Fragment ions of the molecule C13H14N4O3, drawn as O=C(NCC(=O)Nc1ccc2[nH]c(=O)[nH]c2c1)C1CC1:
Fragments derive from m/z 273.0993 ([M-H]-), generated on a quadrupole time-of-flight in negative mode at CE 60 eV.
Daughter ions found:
HIGH (above 30% of base peak) | 147.0422
MID (5-30%) | 120.0589 / 131.0479 / 148.0516
